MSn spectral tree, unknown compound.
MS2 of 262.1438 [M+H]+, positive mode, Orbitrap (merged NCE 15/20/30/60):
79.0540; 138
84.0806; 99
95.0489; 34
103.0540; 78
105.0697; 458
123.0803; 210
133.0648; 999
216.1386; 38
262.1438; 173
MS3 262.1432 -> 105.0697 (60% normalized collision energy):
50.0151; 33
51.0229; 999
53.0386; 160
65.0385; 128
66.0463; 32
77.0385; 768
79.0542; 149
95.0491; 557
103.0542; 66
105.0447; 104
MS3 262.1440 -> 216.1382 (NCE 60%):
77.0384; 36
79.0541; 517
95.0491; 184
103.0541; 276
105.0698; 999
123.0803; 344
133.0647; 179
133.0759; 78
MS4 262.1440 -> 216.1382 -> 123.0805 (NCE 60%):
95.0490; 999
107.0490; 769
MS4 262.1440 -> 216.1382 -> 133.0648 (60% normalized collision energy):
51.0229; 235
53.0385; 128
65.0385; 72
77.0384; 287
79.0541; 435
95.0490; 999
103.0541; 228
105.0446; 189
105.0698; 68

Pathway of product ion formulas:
C15H20NO3+ -(C7H11NO3)-> C8H9+
C15H20NO3+ -(CH2O2)-> C14H18NO+ -(C5H9N)-> C9H9O+
- Give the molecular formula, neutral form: C15H19NO3
- Report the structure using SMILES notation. Cc1cc(C)cc(C(=O)N2CCCCC2C(=O)O)c1
- Record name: 1-(3,5-DIMETHYLBENZOYL)PIPERIDINE-2-CARBOXYLIC ACID
